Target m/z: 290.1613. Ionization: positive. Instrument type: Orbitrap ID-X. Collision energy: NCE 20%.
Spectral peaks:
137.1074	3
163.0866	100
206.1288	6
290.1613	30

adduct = [M+H]+
formula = C14H19N5O2
rdbe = 8
groups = amide; pyrazole
smiles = n1c(C)noc1C(C)NC(=O)c1c2c(nn1C)CCCC2
